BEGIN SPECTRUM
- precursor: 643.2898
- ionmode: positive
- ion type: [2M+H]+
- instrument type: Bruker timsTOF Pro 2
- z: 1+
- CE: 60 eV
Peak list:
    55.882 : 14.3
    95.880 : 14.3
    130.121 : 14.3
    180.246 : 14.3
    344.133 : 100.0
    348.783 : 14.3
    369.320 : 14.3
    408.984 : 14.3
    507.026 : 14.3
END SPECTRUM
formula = C17H23NO3S
smiles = CC(C)CC(=O)OCc1cccc(SC2CCN(C)C2=O)c1
